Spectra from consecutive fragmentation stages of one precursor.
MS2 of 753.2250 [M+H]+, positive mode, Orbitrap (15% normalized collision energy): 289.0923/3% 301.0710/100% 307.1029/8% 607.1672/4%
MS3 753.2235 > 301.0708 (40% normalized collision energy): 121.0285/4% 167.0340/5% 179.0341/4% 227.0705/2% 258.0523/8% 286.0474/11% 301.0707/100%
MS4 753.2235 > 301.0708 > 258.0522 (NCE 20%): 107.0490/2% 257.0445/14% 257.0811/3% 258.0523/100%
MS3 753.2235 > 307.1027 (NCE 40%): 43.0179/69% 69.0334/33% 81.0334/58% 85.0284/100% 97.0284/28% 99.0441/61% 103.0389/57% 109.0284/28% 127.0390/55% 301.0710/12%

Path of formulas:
C34H41O19+ -(C18H28O13)-> C16H13O6+ -(C2H3O)-> C14H10O5+
C34H41O19+ -(C22H22O10)-> C12H19O9+
Formula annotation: C34H40O19
Which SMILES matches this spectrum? COc1cc(O)c2c(=O)c(OC3OC(COC(=O)CC(C)(O)CC(=O)O)C(OC4OC(C)C(O)C(O)C4O)C(O)C3O)c(-c3ccc(O)cc3)oc2c1
